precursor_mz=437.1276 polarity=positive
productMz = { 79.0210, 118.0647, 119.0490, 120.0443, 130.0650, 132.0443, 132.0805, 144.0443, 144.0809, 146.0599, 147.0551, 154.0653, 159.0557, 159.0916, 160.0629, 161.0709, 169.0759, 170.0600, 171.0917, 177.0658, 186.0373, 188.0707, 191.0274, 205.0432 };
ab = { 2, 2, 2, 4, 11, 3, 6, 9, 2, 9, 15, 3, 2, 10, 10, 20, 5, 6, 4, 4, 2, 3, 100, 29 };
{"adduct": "[M+H]+", "formula": "C22H20N4O4S", "class": "Organic acids and derivatives / Carboxylic acids and derivatives", "groups": "carboxylic acid; amide; thioether; benzene ring; indole; pyrimidine", "smiles": "O=C(CCSc1nc(=O)c2ccccc2[nH]1)NC(Cc1c[nH]c2ccccc12)C(=O)O", "instrument": "Orbitrap ID-X", "collision_energy": "60% (normalized)"}
